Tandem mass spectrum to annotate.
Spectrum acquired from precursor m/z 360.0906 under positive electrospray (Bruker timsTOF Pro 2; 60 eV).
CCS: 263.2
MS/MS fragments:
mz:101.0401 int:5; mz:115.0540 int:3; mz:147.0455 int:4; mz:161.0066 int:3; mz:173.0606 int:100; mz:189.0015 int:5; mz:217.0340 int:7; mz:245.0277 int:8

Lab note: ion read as [M+H]+, so M = 360.0906 - 1.0073 = 359.0833 Da.
Accurate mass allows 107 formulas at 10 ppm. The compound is C18H17NO5S (+1.6 ppm, 11 rings plus double bonds).
MS2 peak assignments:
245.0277 C13H9O3S+, loss of C5H9NO2
217.0340 C12H9O2S+, loss of C6H9NO3
189.0015 C10H5O2S+, loss of C8H13NO3
101.0401 C8H5+, loss of C10H13NO5S
Conclusion: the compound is O=C(O)C1CCCN1C(=O)c1ccc(-c2ccc3c(c2)OCCO3)s1, formula C18H17NO5S.
